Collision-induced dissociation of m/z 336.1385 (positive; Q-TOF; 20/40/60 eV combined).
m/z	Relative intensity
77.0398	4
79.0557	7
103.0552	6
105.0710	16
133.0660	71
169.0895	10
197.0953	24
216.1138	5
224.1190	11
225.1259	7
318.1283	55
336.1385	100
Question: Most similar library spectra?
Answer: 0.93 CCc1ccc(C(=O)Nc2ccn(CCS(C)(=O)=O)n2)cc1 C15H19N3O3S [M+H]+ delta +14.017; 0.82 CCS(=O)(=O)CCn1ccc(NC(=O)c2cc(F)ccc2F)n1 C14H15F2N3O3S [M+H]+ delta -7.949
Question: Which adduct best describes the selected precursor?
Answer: [M+H]+
Question: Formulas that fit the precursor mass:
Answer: C16H21N3O3S (+2.6 ppm), C15H26ClNO3S (-2.9 ppm), C9H15F6N7 (+5.7 ppm), C21H21NOS (-9.4 ppm), C13H23Cl2N5O (+9.7 ppm); 59 CHNOPSFCl formulas within 10 ppm
Question: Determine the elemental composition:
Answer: C16H21N3O3S
Question: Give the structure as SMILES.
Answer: c1cc(C(=O)Nc2ccn(CCS(=O)(=O)CC)n2)ccc1CC
